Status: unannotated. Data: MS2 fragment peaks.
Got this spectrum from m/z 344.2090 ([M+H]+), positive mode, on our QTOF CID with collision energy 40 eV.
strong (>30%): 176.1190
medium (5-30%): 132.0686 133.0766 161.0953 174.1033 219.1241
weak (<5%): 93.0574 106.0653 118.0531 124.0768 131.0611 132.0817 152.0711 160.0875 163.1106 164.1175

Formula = C18H25N5O2
Smiles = CCCc1nc(C)c(C(=O)N2CCCC2c2ccc(N(C)C)nn2)o1
Name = N,N-dimethyl-6-[1-(4-methyl-2-propyl-1,3-oxazole-5-carbonyl)pyrrolidin-2-yl]pyridazin-3-amine
